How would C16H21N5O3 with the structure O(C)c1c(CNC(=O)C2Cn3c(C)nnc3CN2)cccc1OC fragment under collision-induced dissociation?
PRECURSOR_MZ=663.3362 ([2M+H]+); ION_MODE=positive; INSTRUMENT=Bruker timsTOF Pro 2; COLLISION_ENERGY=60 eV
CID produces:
over 30%: [332.171 [C16H22N5O3+], 151.076 [C9H11O2+]]
5 to 30%: [208.121, 152.073, 137.083 [C6H9N4+]]
up to 5%: [136.053, 135.044 [C8H7O2+]]
Collision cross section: 244.6
